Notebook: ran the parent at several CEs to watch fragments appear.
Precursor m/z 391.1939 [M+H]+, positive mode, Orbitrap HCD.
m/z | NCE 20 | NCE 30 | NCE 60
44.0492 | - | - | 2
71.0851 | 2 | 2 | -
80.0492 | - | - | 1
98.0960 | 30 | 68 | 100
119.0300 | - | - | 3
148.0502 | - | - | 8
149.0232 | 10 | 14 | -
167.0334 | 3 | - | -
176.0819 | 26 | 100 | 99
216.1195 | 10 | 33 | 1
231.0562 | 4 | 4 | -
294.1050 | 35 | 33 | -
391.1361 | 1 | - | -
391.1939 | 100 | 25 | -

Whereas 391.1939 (C20H25F2N4O2+) is the most intense fragment under gentle conditions, 98.0960 (C6H12N+) prevails under harsh ones.
Question: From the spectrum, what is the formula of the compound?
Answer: C20H24F2N4O2
Question: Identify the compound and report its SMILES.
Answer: O=C(C1CC(F)(F)C1)N1CCC(COc2ccc3nc(C4CC4)cn3n2)CC1
